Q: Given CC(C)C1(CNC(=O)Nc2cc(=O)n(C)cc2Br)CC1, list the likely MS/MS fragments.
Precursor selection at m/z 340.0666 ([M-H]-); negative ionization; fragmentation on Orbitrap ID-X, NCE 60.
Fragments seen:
Big peaks (>30%)	78.919,106.017,121.041
Mid-size peaks (5-30%)	200.967
Small peaks (<5%)	41.998,93.046,94.030,103.030,111.056
